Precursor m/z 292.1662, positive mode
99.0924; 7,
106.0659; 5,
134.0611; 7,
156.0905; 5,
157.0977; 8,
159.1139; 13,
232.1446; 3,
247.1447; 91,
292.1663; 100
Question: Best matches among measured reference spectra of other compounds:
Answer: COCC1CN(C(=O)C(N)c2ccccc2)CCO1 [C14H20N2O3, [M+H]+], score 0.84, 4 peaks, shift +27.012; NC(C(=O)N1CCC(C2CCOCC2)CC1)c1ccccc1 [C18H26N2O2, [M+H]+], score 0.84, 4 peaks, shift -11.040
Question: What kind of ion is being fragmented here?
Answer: [M+H]+
Question: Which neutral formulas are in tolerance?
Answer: C8H21N9OS (-0.2 ppm), C15H21N3O3 (+2.2 ppm), C13H26NO4P (-3.5 ppm), C10H22ClN7O (+5.1 ppm), C12H25N3O3S (-9.4 ppm); 14 CHNOPSFCl formulas within 10 ppm
Question: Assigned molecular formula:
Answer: C15H21N3O3
Question: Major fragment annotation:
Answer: 247.1447 C14H19N2O2+, 159.1139 C7H15N2O2+, 157.0977 C7H13N2O2+, 156.0905 C7H12N2O2+, 134.0611 C8H8NO+, 106.0659 C7H8N+, 99.0924 C5H11N2+
Question: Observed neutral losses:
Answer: CH3NO (formamide (or NH3 + CO)) to 247.1447
Question: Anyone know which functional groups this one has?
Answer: ester, amide, methoxy, tertiary amine, benzene ring, piperazine
Question: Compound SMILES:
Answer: COC(=O)CN1CCN(C(C(N)=O)c2ccccc2)CC1
Question: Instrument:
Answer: Bruker timsTOF Pro 2
Question: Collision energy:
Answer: 20 eV
Question: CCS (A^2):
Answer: 168.2
